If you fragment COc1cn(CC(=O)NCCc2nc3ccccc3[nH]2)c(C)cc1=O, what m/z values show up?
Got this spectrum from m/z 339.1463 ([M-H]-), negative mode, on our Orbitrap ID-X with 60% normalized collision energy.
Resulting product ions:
-----
41.998 6 CNO-
122.048 19
123.032 26
130.053 6 C8H6N2-
131.061 100 C8H7N2-
135.056 4 C7H7N2O-
137.071 7 C7H9N2O-
138.055 4 C7H8NO2-
143.061 41 C9H7N2-
145.040 4 C8H5N2O-
145.076 4 C9H9N2-
160.087 36 C9H10N3-
-----
